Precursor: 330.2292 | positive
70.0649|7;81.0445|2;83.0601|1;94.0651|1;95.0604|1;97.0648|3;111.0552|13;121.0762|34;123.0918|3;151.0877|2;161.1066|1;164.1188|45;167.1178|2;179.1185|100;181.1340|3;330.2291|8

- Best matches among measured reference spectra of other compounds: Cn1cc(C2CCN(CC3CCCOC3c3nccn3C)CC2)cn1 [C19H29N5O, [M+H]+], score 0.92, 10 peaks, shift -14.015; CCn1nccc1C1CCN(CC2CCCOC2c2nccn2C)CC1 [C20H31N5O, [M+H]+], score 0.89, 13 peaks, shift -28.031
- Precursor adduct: [M+H]+
- Formula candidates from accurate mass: C10H29ClFN9 (+0.2 ppm), C18H27N5O (+1.1 ppm), C18H35NS2 (+2.5 ppm), C12H29F2N5O3 (-5.8 ppm), C10H28FN7O4 (+9.9 ppm); 12 CHNOPSFCl formulas within 10 ppm
- Proposed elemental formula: C18H27N5O
- Precursor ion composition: C18H28N5O+
- Label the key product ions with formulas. 179.1185 C10H15N2O+; 164.1188 C9H14N3+; 121.0762 C7H9N2+
- From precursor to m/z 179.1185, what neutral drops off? C8H13N3
- Write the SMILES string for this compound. C1CN(CC2CCCOC2c2nccn2C)CCC1c1c[nH]cn1
- MS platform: Bruker timsTOF Pro 2
- Energy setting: 40 eV
- Collision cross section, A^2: 178.3
